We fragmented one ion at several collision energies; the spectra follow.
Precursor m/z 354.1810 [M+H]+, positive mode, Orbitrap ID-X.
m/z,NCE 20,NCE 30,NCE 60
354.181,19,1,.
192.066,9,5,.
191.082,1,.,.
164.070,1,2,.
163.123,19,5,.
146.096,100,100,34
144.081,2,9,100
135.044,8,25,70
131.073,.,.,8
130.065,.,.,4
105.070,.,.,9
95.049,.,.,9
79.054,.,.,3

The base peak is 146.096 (C10H12N+) when the collision energy is low and 144.081 (C10H10N+) when it is high.
fragments: 163.123 C10H15N2+, 146.096 C10H12N+, 144.081 C10H10N+, 135.044 C8H7O2+
formula: C20H23N3O3
smiles: COc1ccccc1C(=O)NCC(=O)NC1CN(C)Cc2ccccc21
